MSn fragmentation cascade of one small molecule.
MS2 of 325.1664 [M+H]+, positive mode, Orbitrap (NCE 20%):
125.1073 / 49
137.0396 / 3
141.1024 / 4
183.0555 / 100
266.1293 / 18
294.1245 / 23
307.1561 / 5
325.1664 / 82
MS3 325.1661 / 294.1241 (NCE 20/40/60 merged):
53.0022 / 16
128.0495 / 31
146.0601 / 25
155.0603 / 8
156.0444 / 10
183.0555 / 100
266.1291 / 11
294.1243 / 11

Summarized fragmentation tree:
C18H21N4O2+, minus CH5N gives C17H16N3O2+
MolecularFormula: C18H20N4O2
In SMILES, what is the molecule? CNC(=O)C1CCCN(C(=O)c2cncnc2-c2ccccc2)C1
